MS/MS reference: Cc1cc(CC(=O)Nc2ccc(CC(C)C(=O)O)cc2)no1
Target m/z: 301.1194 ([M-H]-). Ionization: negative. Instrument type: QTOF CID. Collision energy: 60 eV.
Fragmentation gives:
65.9985 11 C3NO-
78.0350 7 C5H4N-
81.0219 9 C4H3NO-
82.0304 100 C4H4NO-
84.0462 15 C4H6NO-
94.0301 32 C5H4NO-
96.0447 12 C5H6NO-
97.0415 6 C4H5N2O-
118.0281 6
118.0662 5 C8H8N-
132.0810 13 C9H10N-
134.0944 5
145.0543 10 C9H7NO-
146.0497 5
186.0812 5 C11H10N2O-
Ion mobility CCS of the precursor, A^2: 165.7
